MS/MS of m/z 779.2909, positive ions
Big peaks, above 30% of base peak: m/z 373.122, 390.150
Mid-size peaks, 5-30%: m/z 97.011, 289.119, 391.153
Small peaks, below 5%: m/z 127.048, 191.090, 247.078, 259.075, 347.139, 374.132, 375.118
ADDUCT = [2M+H]+
FORMULA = C19H23N3O4S
FRAGMENTS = 289.119 C15H17N2O4+, 191.090 C12H15S+, 97.011 C5H5S+
GROUPS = amide, imide, methoxy, tertiary amine, urea, benzene ring, thiophene
NAME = {3-[6,7-dimethoxy-1-(thiophen-2-yl)-1,2,3,4-tetrahydroisoquinolin-2-yl]propanoyl}urea
SMILES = COc1cc2c(cc1OC)C(c1cccs1)N(CCC(=O)NC(N)=O)CC2
INSTRUMENT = Bruker timsTOF Pro 2
COLLISION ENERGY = stepped 20/40/60 eV
